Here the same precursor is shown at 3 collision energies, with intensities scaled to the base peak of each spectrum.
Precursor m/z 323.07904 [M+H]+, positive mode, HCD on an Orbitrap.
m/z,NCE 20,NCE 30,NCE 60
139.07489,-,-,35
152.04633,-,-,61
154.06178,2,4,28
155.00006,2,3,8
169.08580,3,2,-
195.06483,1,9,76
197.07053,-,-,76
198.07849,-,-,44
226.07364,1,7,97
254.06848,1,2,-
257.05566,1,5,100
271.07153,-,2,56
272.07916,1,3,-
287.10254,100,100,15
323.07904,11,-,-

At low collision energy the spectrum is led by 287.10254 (C15H15N2O4+); at high energy, 257.05566 (C13H9N2O4+) takes over.
- What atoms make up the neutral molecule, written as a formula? C15H15ClN2O4
- Top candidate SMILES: COc1cc(C(=O)Nc2cccc(Cl)n2)cc(OC)c1OC
